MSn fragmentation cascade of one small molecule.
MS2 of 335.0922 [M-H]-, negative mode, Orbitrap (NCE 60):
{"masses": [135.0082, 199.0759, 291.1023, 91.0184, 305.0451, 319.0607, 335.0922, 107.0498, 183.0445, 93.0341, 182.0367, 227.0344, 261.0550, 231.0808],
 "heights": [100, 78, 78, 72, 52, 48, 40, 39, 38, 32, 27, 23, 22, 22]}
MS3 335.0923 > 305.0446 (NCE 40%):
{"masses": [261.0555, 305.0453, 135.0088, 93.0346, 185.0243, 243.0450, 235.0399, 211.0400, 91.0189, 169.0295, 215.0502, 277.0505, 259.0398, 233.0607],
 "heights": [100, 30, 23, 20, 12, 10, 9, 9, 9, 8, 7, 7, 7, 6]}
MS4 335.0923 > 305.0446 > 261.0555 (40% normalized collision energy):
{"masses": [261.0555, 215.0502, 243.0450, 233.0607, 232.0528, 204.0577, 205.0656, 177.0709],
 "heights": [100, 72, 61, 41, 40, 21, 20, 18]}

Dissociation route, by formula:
C20H15O5- -(C2H6)-> C18H9O5- -(CO2)-> C17H9O3-
Question: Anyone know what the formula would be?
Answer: C20H16O5
Question: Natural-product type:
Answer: Shikimates and Phenylpropanoids > Isoflavonoids > Isoflavones
Question: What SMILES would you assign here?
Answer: CC1(C)C=Cc2c(ccc(-c3coc4cc(O)ccc4c3=O)c2O)O1
Question: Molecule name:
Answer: Glabrone
